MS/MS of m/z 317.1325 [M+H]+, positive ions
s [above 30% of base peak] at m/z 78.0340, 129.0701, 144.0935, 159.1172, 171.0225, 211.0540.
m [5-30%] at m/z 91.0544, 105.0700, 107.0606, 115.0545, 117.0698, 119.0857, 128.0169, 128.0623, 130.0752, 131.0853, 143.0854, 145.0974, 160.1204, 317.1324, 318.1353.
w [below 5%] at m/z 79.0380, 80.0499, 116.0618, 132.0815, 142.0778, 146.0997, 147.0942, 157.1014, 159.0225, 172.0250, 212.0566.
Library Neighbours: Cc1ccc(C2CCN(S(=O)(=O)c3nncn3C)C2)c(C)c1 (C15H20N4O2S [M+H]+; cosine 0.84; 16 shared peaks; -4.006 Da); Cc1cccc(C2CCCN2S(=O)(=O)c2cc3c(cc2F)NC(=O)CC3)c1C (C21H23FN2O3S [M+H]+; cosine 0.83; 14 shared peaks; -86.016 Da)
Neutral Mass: 316.1245
Candidate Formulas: C13H23ClF2O4 (-0.2 ppm), C17H20N2O2S (+2.1 ppm), C14H24ClF3S (+4.1 ppm); 52 CHNOPSFCl formulas within 10 ppm
Formula: C17H20N2O2S
Fragments: 159.1172 C12H15+, 129.0701 C10H9+, 78.0340 C5H4N+
Smiles: Cc1ccc(C2CCN(S(=O)(=O)c3ccccn3)C2)c(C)c1
Name: 2-{[3-(2,4-dimethylphenyl)pyrrolidin-1-yl]sulfonyl}pyridine
Instrument: Bruker timsTOF Pro 2
Collision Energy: 20/40/60 eV combined
Ccs: 167.8
